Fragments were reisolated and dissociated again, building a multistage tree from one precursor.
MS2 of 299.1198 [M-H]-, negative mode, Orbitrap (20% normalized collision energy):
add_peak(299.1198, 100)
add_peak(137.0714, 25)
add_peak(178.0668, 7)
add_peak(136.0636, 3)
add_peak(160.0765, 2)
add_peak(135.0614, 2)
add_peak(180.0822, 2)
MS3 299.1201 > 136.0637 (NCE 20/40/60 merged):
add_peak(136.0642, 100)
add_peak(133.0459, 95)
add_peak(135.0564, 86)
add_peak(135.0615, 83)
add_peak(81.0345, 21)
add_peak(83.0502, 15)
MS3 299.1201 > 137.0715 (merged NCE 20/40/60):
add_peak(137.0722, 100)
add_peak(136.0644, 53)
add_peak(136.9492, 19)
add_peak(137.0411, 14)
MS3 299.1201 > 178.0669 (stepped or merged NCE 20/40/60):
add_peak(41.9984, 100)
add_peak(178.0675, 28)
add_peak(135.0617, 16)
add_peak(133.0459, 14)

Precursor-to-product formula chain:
C17H16FN2O2- -(C10H8FO)-> C7H8N2O-
C17H16FN2O2- -(C10H7FO)-> C7H9N2O-
C17H16FN2O2- -(C7H7NO)-> C10H9FNO-
formula: C17H17FN2O2
smiles: c1cc(F)ccc1C1CC1C(=O)Nc1noc2c1CCCC2
